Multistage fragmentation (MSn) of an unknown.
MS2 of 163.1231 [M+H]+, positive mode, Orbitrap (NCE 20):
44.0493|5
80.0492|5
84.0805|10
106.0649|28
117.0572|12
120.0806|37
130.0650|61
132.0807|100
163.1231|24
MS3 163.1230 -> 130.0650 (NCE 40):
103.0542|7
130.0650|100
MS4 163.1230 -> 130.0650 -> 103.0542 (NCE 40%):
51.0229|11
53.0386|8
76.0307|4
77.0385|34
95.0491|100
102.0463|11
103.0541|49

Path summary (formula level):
C10H15N2+ -(CH7N)-> C9H8N+ -(CHN)-> C8H7+
formula: C10H14N2
class: Organoheterocyclic compounds > Pyridines and derivatives
np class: Alkaloids > Nicotinic acid alkaloids
name: Metanicotine
smiles: CNCCC=Cc1cccnc1
reported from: Duboisia hopwoodii
